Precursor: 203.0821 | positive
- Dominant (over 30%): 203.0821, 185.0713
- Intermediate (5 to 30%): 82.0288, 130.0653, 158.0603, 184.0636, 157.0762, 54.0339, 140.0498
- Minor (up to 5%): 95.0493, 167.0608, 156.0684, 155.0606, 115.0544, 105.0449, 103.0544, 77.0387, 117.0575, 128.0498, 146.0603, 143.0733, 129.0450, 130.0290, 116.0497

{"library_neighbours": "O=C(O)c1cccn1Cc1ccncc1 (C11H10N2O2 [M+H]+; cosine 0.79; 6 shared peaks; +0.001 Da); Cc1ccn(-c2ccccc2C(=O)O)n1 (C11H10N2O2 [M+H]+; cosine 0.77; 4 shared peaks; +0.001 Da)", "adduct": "[M+H]+", "formula": "C11H10N2O2", "precursor_ion": "C11H11N2O2+", "fragments": "185.0713 C11H9N2O+; 184.0636 C11H8N2O+; 167.0608 C11H7N2+; 158.0603 C10H8NO+; 157.0762 C10H9N2+", "class": "Organoheterocyclic compounds > Diazanaphthalenes > Benzodiazines", "np_class": "Alkaloids > Anthranilic acid alkaloids", "smiles": "O=c1c2ccccc2nc2n1CCC2O", "name": "Vasicinone", "reported_from": "Justicia adhatoda, Peganum harmala, Peganum nigellastrum, among others", "instrument": "Orbitrap ID-X", "collision_energy": "NCE 20/45/60 merged"}
